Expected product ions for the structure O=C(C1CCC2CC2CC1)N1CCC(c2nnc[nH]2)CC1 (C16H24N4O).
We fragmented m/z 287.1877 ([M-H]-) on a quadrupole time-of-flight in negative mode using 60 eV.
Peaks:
| m/z | rel. int. |
|---|---|
| 151.099 | 100 |
| 94.040 | 39 |
| 133.064 | 20 |
| 149.084 | 18 |
| 107.048 | 16 |
| 108.055 | 15 |
